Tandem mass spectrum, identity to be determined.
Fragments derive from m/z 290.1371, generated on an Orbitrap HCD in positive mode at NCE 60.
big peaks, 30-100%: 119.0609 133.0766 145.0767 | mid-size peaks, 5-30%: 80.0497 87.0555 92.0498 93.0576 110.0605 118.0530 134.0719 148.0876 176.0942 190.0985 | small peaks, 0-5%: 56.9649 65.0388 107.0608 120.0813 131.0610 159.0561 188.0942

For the [M+H]+ case the neutral comes to 290.1371 - 1.0073 = 289.1298 Da.
Only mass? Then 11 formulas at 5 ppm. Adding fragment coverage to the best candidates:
C9H16FN7O3 -0.1 ppm, 81%
C7H18F3N7S +0.6 ppm, 57%
C10H20N5O3P -1.9 ppm, 76%
C11H20ClN5O2 -2.5 ppm, 19%
C12H15N7O2 +3.8 ppm, 99%
Top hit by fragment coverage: C12H15N7O2 [+3.8 ppm, RDBE 9]
Taking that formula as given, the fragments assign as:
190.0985 C10H12N3O+, loss of C2H4N4O
176.0942 C8H10N5+, loss of C4H6N2O2
145.0767 C9H9N2+, loss of C3H7N5O2
133.0766 C8H9N2+, loss of C4H7N5O2
119.0609 C7H7N2+, loss of C5H9N5O2
118.0530 C7H6N2+, loss of C5H10N5O2
93.0576 C6H7N+, loss of C6H9N6O2
92.0498 C6H6N+, loss of C6H10N6O2
87.0555 C3H7N2O+, loss of C9H9N5O
The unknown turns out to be 2-amino-N-({[3-(1-methyl-1H-1,2,3,4-tetrazol-5-yl)phenyl]carbamoyl}methyl)acetamide; its formula is C12H15N7O2 and its SMILES is Cn1nnnc1-c1cccc(NC(=O)CNC(=O)CN)c1.
Heads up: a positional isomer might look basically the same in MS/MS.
